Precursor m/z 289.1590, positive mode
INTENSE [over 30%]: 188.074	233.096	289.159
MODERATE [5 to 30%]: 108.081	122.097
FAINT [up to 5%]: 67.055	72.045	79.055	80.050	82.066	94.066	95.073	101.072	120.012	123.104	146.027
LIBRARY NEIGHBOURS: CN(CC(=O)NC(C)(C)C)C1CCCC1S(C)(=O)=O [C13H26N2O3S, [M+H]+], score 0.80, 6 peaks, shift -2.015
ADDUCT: [M+H]+
FORMULA: C13H24N2O3S
NEUTRAL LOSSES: C4H8 (butene) to 233.096
NAME: N-tert-butyl-2-(3-cyclopropyl-1,1-dioxo-1lambda6-thiomorpholin-4-yl)acetamide
SMILES: CC(C)(C)NC(=O)CN1CCS(=O)(=O)CC1C1CC1
INSTRUMENT: Bruker timsTOF Pro 2
COLLISION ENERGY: stepped 20/40/60 eV
